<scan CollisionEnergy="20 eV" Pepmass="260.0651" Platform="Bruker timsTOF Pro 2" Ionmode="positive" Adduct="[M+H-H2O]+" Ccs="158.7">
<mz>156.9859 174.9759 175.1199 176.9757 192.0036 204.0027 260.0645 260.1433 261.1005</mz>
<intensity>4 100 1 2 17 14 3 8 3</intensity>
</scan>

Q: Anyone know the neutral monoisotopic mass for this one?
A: 277.0681
Q: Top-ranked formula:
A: C12H14ClF2NO2
Q: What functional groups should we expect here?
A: amide, alcohol, benzene ring, aryl fluoride, aryl chloride
Q: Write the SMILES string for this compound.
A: CCC(O)CCNC(=O)c1cc(F)c(Cl)cc1F
